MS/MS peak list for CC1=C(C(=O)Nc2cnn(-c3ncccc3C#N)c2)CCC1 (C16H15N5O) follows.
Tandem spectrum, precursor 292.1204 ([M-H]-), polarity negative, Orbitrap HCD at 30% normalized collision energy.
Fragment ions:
[118.0404] 0.254 "C6H4N3-" / [156.0433] 0.164 "C8H4N4-" / [157.0512] 1.000 "C8H5N4-" / [184.0619] 0.552 "C9H6N5-" / [265.1088] 0.381 "C15H13N4O-" / [292.1196] 0.428 "C16H14N5O-"
